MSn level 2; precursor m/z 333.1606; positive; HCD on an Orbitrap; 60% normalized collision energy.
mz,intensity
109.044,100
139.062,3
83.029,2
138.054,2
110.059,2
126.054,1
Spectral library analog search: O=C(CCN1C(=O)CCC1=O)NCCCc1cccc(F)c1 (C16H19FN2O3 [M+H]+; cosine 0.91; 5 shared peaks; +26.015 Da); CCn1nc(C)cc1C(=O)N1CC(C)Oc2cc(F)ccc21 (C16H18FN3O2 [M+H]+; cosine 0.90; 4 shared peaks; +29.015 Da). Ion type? [M+H]+. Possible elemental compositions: C8H19F3N8O3 (+0.3 ppm), C18H21FN2O3 (-0.9 ppm), C14H25F4O2P (+1.5 ppm), C12H22FN6O2P (+2.2 ppm), C11H18F2N8O2 (+3.7 ppm); 24 CHNOPSFCl formulas within 5 ppm. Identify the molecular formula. C18H21FN2O3. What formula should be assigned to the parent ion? C18H22FN2O3+. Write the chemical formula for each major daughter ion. 109.044 C7H6F+. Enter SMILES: Cc1cc(=O)c(OCc2ccccc2F)cn1CC(=O)NC(C)C.
